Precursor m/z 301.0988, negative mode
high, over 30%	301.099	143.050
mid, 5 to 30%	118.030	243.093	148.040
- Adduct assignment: [M-H]-
- Which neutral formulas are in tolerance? C13H19ClF4O (+0.1 ppm), C19H14N2O2 (+1.8 ppm), C9H12F2N8O2 (+3.1 ppm); 27 CHNOPSFCl formulas within 5 ppm
- Identify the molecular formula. C19H14N2O2
- Canonical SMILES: N#Cc1ccccc1NC(=O)COc1ccc2ccccc2c1
- Identify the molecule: N-(2-cyanophenyl)-2-(2-naphthyloxy)acetamide
- Which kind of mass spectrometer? Orbitrap ID-X
- CE: NCE 20
